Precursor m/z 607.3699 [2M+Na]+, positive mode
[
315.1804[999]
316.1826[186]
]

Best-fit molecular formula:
C15H24N4O2
Which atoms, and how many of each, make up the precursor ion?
C30H48N8NaO4+
MS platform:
Bruker timsTOF Pro 2
Collision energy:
40 eV
CCS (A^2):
253.1
